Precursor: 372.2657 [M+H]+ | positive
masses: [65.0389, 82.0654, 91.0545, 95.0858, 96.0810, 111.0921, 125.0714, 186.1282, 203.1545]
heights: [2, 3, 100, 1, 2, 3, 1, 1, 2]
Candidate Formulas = C17H36F3N3S (+0.6 ppm), C20H38NO3P (-1.4 ppm), C13H35FN7O2P (+2.8 ppm), C22H33N3O2 (+3.1 ppm); 22 CHNOPSFCl formulas within 10 ppm
Formula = C22H33N3O2
Diagnostic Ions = 91.0545 = benzyl/tropylium
Smiles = COC1CCC(CNC(=O)N2CC3CCN(Cc4ccccc4)C3C2)CC1
Instrument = Bruker timsTOF Pro 2
Collision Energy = 60 eV
Ccs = 196.6
